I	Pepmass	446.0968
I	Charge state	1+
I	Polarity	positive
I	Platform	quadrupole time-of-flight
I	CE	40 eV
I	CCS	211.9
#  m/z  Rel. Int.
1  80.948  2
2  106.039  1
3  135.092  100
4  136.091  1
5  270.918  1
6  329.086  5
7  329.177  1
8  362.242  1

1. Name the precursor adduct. [M+Na]+
2. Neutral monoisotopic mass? 423.1074
3. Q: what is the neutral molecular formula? C19H17ClF3N5O
4. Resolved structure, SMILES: c1(Cl)c(NC2CCCc3c2cnn3C)cnn(-c2cccc(C(F)(F)F)c2)c1=O
